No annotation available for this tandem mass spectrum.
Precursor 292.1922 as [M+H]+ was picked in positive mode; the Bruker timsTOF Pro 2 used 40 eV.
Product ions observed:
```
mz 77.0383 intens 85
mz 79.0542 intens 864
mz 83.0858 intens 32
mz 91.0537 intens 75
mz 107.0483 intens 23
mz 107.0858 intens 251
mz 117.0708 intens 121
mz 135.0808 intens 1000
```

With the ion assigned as [M+H]+, the free molecule has mass 292.1922 - 1.0073 = 291.1849.
10 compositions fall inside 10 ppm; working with C17H25NO3 (+5.1 ppm; RDBE 6).
Explained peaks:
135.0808 C9H11O+, loss of C8H15NO2
117.0708 C9H9+, loss of C8H17NO3
107.0858 C8H11+, loss of C9H15NO3
91.0537 C7H7+, loss of C10H19NO3
83.0858 C6H11+, loss of C11H15NO3
79.0542 C6H7+, loss of C11H19NO3
77.0383 C6H5+, loss of C11H21NO3
Substructure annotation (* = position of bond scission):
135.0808 *C(=O)C1C2C3CCC(C3)C12
107.0858 *C1C2C3CCC(C3)C12
91.0537 *C1C2CCC(C2)C1*
83.0858 *C1CCCCC1
These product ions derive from O=C(CNC(=O)C1C2C3CCC(C3)C12)OC1CCCCC1, molecular formula C17H25NO3.
